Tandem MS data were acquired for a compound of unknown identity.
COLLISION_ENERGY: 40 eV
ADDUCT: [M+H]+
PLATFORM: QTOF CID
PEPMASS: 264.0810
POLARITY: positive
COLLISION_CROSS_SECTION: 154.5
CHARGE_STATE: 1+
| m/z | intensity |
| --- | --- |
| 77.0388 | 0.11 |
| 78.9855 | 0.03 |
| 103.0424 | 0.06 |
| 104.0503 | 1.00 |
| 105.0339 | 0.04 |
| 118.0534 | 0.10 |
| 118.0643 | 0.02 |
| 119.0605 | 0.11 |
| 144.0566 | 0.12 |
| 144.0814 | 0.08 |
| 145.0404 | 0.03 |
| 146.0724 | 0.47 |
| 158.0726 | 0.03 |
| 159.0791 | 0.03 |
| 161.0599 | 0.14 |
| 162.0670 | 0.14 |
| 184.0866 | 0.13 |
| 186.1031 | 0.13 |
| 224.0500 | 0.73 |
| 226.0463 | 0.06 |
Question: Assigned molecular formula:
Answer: C12H13N3O2S
Question: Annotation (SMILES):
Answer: C=CCn1c(-c2ccccc2)nnc1S(C)(=O)=O
